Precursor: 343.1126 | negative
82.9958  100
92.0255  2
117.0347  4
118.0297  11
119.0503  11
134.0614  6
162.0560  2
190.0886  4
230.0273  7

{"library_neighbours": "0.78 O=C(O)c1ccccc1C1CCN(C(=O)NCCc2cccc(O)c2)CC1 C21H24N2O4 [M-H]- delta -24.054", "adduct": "[M-H]-", "formula": "C18H20N2O3S", "rdbe": "10", "smiles": "CC(NC(=O)c1cccs1)c1ccc(OCC(=O)NC2CC2)cc1", "instrument": "Bruker timsTOF Pro 2", "collision_energy": "40 eV", "ccs": "187.7"}
